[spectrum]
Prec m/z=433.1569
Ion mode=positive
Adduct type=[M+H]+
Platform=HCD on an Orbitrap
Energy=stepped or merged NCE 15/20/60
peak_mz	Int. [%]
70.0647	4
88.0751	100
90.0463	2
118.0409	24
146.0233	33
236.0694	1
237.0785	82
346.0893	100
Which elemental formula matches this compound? C25H24N2O3S. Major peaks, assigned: 346.0893 C21H16NO2S+; 237.0785 C15H11NO2+; 146.0233 C8H4NO2+; 118.0409 C8H6O+; 88.0751 C4H10NO+; 70.0647 C4H8N+. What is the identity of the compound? N-[2-(4-morpholinylcarbonyl)phenyl]-4-[(phenylthio)methyl]benzamide. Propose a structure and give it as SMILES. O=C(Nc1ccccc1C(=O)N1CCOCC1)c1ccc(CSc2ccccc2)cc1.
